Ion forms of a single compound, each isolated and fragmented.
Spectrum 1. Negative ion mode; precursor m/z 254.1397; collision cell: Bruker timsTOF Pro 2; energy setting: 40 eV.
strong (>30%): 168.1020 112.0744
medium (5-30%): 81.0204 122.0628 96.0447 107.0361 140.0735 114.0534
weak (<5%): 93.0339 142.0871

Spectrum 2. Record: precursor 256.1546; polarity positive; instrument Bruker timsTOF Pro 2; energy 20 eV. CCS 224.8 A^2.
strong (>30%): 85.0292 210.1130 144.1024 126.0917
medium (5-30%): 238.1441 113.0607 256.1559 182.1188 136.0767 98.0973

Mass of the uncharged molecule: 255.1470 from 254.1397 as [M-H]-, 255.1473 from 256.1546 as [M+H]+.
1. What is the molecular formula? C13H21NO4
2. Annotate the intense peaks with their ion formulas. from the [M+H]+ precursor, 238.1441 C13H20NO3+; 210.1130 C11H16NO3+; 144.1024 C7H14NO2+; 126.0917 C7H12NO+; 85.0292 C4H5O2+
3. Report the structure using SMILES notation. CCOC1CC1C(=O)N(CC(C)C(=O)O)C1CC1
